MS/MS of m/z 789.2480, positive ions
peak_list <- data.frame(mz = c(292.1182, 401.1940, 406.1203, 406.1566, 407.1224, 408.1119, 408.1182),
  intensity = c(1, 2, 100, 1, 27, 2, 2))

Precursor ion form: [2M+Na]+
Mass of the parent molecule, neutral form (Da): 383.1304
What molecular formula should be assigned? C20H21N3O3S
MS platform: Bruker timsTOF Pro 2
Which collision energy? 40 eV
Collision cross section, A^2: 267.4
